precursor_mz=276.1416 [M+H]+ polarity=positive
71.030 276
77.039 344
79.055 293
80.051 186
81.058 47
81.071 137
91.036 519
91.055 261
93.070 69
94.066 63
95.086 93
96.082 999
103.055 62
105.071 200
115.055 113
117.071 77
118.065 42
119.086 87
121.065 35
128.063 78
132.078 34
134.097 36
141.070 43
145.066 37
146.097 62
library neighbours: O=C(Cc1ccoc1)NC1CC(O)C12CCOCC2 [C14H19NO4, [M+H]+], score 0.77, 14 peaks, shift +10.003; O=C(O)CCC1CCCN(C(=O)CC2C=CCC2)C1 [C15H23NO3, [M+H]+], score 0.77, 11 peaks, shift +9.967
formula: C13H19F2NO3
smiles: CC1(C(=O)N2CCCC(CCC(=O)O)C2)CC1(F)F
name: 3-[1-(2,2-difluoro-1-methylcyclopropanecarbonyl)piperidin-3-yl]propanoic acid
instrument: Bruker timsTOF Pro 2
collision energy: 60 eV
